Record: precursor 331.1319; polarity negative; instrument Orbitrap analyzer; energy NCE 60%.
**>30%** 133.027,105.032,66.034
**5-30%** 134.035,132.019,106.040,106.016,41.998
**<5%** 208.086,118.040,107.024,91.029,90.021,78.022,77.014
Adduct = [M-H]-
Candidate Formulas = C20H19F3O (+1.1 ppm), C18H16N6O (+1.9 ppm), C14H24N2O5S (-4.3 ppm); 33 CHNOPSFCl formulas within 5 ppm
Formula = C18H16N6O
Diagnostic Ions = 41.998 = cyanate
Smiles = O=C(Nc1cccn2nnnc12)C(Cc1ccccc1)n1cccc1
